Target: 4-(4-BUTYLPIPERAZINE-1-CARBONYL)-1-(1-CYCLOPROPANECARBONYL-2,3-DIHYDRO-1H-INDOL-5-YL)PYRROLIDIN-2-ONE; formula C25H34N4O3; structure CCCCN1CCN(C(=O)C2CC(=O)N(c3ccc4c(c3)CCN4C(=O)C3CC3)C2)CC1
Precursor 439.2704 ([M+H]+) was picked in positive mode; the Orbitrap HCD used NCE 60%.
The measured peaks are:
# tall [30-100%]
147.0916 [C9H11N2+] 215.1180 [C13H15N2O+]
# medium [5-30%]
154.1225 [C9H16NO+] 197.1649 [C11H21N2O+] 225.1599 [C12H21N2O2+]
# short [0-5%]
69.0333 [C4H5O+] 120.0806 [C8H10N+] 141.1386 [C8H17N2+] 143.1543 [C8H19N2+]
